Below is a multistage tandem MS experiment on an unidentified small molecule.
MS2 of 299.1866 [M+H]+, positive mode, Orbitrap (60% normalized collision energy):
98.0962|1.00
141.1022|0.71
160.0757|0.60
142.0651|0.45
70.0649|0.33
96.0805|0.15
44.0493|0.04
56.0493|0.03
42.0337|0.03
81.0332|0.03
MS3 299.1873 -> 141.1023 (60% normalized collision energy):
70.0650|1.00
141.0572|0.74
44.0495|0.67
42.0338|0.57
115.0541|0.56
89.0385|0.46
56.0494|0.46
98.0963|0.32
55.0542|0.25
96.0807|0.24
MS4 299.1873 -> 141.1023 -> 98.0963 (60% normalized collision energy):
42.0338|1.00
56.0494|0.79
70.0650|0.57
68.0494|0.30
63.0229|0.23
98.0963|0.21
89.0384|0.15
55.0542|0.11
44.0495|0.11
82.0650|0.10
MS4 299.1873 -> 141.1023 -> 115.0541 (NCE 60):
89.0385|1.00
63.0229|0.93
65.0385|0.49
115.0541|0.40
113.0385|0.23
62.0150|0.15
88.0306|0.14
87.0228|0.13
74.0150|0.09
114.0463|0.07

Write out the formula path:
C17H23N4O+ -(C10H10N2)-> C7H13N2O+ -(CHNO)-> C6H12N+
- Provide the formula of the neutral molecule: C17H22N4O
- Identify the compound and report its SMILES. CN1CCCC1CNC(=O)NCc1cccc2cccnc12
